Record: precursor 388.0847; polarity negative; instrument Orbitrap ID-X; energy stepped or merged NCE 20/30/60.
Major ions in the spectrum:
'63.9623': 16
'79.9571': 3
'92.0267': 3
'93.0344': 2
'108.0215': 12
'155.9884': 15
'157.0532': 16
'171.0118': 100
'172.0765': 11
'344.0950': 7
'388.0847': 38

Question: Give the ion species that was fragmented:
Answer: [M-H]-
Question: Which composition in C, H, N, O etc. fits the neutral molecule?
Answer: C19H19NO6S
Question: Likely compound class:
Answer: Indolyl carboxylic acids and derivatives
Question: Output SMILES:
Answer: COc1ccc(S(=O)(=O)n2cc(CCC(=O)O)c3cc(OC)ccc32)cc1
Question: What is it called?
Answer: Indeglitazar
